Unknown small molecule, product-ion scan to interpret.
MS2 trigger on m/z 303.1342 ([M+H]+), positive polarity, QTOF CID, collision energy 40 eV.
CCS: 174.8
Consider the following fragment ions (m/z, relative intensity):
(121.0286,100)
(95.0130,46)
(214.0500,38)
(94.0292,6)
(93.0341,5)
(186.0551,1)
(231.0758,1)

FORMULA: C16H18N2O4
SMILES: CCC(CO)NC(=O)c1ccc(NC(=O)c2ccco2)cc1
NAME: N-(4-{[(2S)-1-hydroxybutan-2-yl]carbamoyl}phenyl)furan-2-carboxamide
